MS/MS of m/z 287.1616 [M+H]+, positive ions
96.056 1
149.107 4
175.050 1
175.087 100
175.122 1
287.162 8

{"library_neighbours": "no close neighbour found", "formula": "C14H18N6O", "smiles": "Cn1ncc(CNC(=O)c2ccc(N3CCCC3)nc2)n1", "instrument": "Orbitrap ID-X", "collision_energy": "30% (normalized)"}
